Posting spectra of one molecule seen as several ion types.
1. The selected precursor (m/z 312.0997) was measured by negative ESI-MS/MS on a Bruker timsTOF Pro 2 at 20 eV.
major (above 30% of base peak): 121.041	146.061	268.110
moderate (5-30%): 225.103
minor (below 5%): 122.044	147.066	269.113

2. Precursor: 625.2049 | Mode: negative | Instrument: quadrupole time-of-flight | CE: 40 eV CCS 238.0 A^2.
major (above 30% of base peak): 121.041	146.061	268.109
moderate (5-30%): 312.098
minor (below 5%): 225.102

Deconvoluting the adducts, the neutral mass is 313.1070 from 312.0997 as [M-H]-, 313.1061 from 625.2049 as [2M-H]-.
{"formula": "C16H15N3O4", "fragments": "from the [2M-H]- precursor, 312.098 C16H14N3O4-; 268.109 C15H14N3O2-; 225.102 C14H13N2O-; 146.061 C9H8NO-; 121.041 C6H5N2O-", "smiles": "NC(=O)C(Cc1ccccc1)NC(=O)c1cccc(C(=O)O)n1"}
